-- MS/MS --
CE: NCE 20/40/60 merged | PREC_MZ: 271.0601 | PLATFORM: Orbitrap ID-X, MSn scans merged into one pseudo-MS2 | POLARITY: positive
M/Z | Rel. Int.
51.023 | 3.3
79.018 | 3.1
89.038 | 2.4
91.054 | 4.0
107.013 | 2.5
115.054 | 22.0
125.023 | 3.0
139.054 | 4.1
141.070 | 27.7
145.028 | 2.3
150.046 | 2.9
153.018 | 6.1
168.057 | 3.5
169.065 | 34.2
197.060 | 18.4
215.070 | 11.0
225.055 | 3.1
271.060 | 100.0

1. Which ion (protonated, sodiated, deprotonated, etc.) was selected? [M+H]+
2. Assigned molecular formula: C15H10O5
3. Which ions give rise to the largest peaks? 225.055 C14H9O3+
4. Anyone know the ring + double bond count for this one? 11
5. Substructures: phenol, benzene ring
6. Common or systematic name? 6,7,4'-Trihydroxyisoflavone
7. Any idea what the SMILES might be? O=c1c(-c2ccc(O)cc2)coc2cc(O)c(O)cc12
